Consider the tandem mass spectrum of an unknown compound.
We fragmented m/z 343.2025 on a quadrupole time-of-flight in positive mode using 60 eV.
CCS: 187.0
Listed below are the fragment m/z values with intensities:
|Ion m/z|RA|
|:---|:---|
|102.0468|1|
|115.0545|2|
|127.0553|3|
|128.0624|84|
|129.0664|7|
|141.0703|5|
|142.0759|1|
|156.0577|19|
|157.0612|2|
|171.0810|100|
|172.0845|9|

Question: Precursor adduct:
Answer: [M+H]+
Question: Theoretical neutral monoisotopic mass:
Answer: 342.1943
Question: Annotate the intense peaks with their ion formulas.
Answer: 171.0810 C12H11O+; 156.0577 C11H8O+; 128.0624 C10H8+
Question: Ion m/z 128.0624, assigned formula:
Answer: C10H8+
Question: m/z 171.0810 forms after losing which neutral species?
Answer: C8H16N2O2
Question: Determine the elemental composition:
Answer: C20H26N2O3
Question: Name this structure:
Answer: 2-{3-hydroxy-1-[(6-methoxynaphthalen-2-yl)methyl]piperidin-3-yl}-N-methylacetamide
Question: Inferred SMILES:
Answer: CNC(=O)CC1(O)CCCN(Cc2ccc3cc(OC)ccc3c2)C1
